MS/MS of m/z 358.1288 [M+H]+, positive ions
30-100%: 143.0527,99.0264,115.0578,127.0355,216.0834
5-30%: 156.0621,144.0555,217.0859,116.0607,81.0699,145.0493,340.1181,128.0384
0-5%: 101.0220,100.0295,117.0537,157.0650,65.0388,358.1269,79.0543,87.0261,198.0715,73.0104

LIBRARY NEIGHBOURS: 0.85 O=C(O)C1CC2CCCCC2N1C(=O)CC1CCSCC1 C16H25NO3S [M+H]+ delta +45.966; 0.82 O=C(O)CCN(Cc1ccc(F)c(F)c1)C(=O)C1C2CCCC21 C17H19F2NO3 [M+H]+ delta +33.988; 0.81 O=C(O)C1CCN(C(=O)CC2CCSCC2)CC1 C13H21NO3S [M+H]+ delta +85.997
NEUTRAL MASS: 357.1210
FORMULA: C17H21F2NO3S
FRAGMENTS: 216.0834 C10H12F2NO2+, 143.0527 C7H11OS+, 127.0355 C7H5F2+, 115.0578 C6H11S+, 99.0264 C5H7S+
SMILES: O=C(O)CCN(Cc1cccc(F)c1F)C(=O)CC1CCSCC1
INSTRUMENT: Bruker timsTOF Pro 2
COLLISION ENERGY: 20/40/60 eV combined
CCS: 181.4
